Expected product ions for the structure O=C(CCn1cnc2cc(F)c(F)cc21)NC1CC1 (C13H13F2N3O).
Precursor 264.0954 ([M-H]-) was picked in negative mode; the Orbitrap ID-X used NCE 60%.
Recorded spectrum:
<pre>
113.014;0.06
133.020;0.06
153.026;1.00
</pre>
